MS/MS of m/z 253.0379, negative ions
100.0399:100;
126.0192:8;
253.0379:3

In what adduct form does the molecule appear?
[M-H]-
Give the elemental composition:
C11H11ClN2O3
Structure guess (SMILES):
O=C(Nc1ccc(Cl)cc1)NC1(C(=O)O)CC1
MS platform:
Orbitrap ID-X
Energy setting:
merged NCE 15/20/60
